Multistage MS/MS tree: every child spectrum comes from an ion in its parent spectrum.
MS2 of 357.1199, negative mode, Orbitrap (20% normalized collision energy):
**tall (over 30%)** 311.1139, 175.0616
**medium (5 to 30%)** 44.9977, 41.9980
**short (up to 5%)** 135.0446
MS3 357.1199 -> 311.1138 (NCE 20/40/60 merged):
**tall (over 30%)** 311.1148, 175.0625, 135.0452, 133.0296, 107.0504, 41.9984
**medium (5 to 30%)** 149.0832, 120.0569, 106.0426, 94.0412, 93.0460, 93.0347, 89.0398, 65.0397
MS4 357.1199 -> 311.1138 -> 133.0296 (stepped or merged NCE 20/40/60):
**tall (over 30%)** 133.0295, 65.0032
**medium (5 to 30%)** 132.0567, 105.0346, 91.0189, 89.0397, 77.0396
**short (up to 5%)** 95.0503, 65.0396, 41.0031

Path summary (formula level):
C17H17N4O5- -(CH2O2)-> C16H15N4O3- -(C8H10N4O)-> C8H5O2-
adduct: [M+HCOO]-
formula: C16H16N4O3
smiles: O=C(Cc1ccc2c(c1)OCO2)N1CC(Nc2ccncn2)C1
